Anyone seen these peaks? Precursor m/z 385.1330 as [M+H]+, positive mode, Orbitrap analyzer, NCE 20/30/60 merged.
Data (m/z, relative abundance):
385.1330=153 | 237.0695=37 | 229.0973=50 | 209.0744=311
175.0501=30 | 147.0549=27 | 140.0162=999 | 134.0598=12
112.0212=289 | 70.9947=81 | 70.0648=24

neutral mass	384.1256
precursor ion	C19H21N4O3S+
fragments	229.0973 C13H13N2O2+, 209.0744 C10H13N2OS+, 175.0501 C9H7N2O2+, 140.0162 C6H6NOS+, 112.0212 C5H6NS+
diagnostic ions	70.0648 = pyrrolinium (proline/pyrrolidine immonium)
formula	C19H20N4O3S
rdbe	12
groups	amide, methoxy, benzene ring, pyrrolidine, thiazole
smiles	COc1ccc(-c2noc(C3CCCN3C(=O)c3sc(C)nc3C)n2)cc1
name	5-[1-(2,4-DIMETHYL-1,3-THIAZOLE-5-CARBONYL)PYRROLIDIN-2-YL]-3-(4-METHOXYPHENYL)-1,2,4-OXADIAZOLE
